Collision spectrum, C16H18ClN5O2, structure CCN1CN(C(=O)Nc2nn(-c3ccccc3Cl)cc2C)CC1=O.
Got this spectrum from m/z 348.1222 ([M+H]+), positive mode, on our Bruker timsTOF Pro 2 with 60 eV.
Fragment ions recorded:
large [>30%] | 130.0655 131.0733 138.0110 155.0608 [C10H7N2+] 164.0246 234.0429 [C11H9ClN3O+]
medium [5-30%] | 110.9996 [C6H4Cl+] 151.0152 165.0237 170.0714 [C10H8N3+] 171.0793 179.0014 191.0372 [C10H8ClN2+] 198.0678 199.0739
